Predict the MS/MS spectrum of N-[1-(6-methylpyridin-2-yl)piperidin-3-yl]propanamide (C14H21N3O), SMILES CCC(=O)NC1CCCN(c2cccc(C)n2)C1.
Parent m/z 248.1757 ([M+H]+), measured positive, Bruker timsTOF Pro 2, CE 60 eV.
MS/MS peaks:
92.050(100) (C6H6N+)
121.077(23) (C7H9N2+)
131.061(13) (C8H7N2+)
132.069(19) (C8H8N2+)
133.077(29) (C8H9N2+)
145.077(18) (C9H9N2+)
146.084(15) (C9H10N2+)
147.092(40) (C9H11N2+)
